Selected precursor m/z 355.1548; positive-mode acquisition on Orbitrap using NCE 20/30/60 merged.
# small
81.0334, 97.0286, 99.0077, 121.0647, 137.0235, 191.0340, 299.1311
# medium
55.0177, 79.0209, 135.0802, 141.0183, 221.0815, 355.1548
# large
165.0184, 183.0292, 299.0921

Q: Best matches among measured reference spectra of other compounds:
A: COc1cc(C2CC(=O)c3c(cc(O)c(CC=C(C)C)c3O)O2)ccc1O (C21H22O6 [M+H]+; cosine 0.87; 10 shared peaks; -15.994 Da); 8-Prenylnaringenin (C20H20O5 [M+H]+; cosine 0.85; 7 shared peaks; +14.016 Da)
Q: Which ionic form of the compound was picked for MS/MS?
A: [M+H]+
Q: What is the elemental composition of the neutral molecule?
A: C21H22O5
Q: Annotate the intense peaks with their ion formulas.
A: 299.0921 C17H15O5+; 221.0815 C12H13O4+; 191.0340 C10H7O4+; 165.0184 C8H5O4+; 137.0235 C7H5O3+; 135.0802 C9H11O+; 81.0334 C5H5O+; 55.0177 C3H3O+
Q: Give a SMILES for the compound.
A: COc1ccc(C2CC(=O)c3c(cc(O)c(CC=C(C)C)c3O)O2)cc1
